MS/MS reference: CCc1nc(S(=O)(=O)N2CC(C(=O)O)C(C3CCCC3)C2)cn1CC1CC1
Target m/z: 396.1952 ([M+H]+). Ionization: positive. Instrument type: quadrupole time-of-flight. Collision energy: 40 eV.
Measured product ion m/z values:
**Large (> 30 %)** 213.0700, 166.1232, 159.0229, 324.1386
**Medium (5–30 %)** 149.1079, 138.1284, 342.1489, 231.0808, 244.1818, 396.1960, 143.0281, 82.0661
